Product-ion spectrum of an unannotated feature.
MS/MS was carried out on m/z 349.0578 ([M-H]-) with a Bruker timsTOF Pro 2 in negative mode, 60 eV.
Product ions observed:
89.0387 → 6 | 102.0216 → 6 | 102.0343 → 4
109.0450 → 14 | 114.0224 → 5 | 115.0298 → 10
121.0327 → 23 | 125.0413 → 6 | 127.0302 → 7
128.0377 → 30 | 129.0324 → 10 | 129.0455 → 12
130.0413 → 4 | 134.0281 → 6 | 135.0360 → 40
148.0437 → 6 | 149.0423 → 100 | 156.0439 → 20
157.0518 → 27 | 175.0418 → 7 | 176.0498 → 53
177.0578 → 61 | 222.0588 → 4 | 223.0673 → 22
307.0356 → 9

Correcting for [M-H]-, the parent compound comes out at 349.0578 + 1.0073 = 350.0651 Da.
Formula: C15H12F2N4O2S, +0.5 ppm, RDBE 11 (one of 132 candidates at 10 ppm).
Main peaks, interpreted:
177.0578 C8H6FN4-, loss of C7H5FO2S
175.0418 C8H4FN4-, loss of C7H7FO2S
157.0518 C8H5N4-, loss of C7H6F2O2S
128.0377 C8H4N2-, loss of C7H7F2N2O2S
109.0450 C7H6F-, loss of C8H5FN4O2S
Pieces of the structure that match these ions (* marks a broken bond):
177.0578 *Nc1cc(-c2nc[nH]n2)ccc1F
175.0418 *Nc1cc(-c2nc[nH]n2)ccc1F
157.0518 *Nc1cc(-c2nc[nH]n2)ccc1*
109.0450 *c1ccc(C)c(F)c1
The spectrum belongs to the C15H12F2N4O2S compound c1nc(-c2ccc(F)c(NS(=O)(=O)c3ccc(C)c(F)c3)c2)n[nH]1.
